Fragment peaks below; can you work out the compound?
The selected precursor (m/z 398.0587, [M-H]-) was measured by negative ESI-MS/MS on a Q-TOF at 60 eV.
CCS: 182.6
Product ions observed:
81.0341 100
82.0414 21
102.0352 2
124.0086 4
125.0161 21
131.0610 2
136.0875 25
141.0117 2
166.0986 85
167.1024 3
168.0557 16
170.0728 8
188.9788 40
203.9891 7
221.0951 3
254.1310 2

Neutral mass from [M-H]-: 398.0587 + 1.0073 = 399.0660 Da.
206 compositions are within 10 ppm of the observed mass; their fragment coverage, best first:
C16H18ClN3O5S +1.0 ppm, 100%
C15H18N3O6PS +1.5 ppm, 100%
C11H15F2N5O7S -0.1 ppm, 99%
C14H12ClF2N7O3 +0.4 ppm, 99%
C13H12F2N7O4P +0.8 ppm, 99%
Both C16H18ClN3O5S and C15H18N3O6PS account for the product ions equally. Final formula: C16H18ClN3O5S (+1.0 ppm, RDBE 9).
Product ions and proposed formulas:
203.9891 C7H7ClNO2S-, loss of C9H10N2O3
188.9788 C7H6ClO2S-, loss of C9H11N3O3
166.0986 C8H12N3O-, loss of C8H5ClO4S
136.0875 C7H10N3-, loss of C9H7ClO5S
125.0161 C7H6Cl-, loss of C9H11N3O5S
Formula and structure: C16H18ClN3O5S; Cc1c(Cl)cc(S(=O)(=O)Nc2ccn(C3CCOCC3)n2)cc1C(=O)O
